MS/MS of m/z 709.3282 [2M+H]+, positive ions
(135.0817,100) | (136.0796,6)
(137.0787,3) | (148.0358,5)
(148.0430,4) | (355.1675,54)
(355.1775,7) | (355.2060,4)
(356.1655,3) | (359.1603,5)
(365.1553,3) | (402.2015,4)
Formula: C17H26N2O4S
Note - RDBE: 6
SMILES: c1cc(CN(C)C(=O)CC2CS(=O)(=O)CCN2C)cc(C)c1OC
Which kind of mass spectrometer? Bruker timsTOF Pro 2
CE: stepped 20/40/60 eV
Collision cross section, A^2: 258.2
